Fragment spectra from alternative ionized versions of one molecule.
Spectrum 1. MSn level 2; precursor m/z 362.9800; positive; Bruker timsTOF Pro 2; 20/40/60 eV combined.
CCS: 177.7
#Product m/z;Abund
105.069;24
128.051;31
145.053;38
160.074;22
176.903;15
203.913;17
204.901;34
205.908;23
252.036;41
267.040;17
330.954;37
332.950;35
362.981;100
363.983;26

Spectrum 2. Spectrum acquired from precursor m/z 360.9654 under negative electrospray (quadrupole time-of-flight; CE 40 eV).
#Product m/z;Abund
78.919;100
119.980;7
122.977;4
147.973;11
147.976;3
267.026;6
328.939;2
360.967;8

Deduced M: 361.9727 from 362.9800 as [M+H]+; 361.9727 from 360.9654 as [M-H]-.
1. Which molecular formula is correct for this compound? C15H11BrN2O2S
2. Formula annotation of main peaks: from the [M-H]- precursor, 267.026 C14H7N2O2S-; 119.980 C5N2S-; 78.919 Br-
3. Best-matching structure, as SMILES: COc1ccccc1C=Cc1nc2sc(Br)cc2c(=O)[nH]1
